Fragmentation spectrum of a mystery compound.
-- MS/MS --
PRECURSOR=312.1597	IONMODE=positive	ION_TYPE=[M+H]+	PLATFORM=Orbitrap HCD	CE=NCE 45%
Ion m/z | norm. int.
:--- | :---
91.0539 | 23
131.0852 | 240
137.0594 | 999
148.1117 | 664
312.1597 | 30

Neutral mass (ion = [M+H]+): 312.1597 - 1.0073 = 311.1524 Da.
Tolerance 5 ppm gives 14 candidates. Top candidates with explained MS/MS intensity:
C19H21NO3 +0.9 ppm, 100%
C16H22FNO4 -2.8 ppm, 100%
C13H22N5O2P +4.2 ppm, 100%
Equal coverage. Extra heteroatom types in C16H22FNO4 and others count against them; C19H21NO3 stands (+0.9 ppm, RDBE 10).
Taking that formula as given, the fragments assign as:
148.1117 C10H14N+, loss of C9H8O3
137.0594 C8H9O2+, loss of C11H13NO
131.0852 C10H11+, loss of C9H11NO3
Substructure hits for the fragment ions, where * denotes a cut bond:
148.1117 *N1CCC(c2ccccc2)C1
137.0594 *Cc1ccc(O)c(OC)c1
131.0852 *CCC(C*)c1ccccc1
Structure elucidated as COc1cc(CC(=O)N2CCC(c3ccccc3)C2)ccc1O; its formula is C19H21NO3.
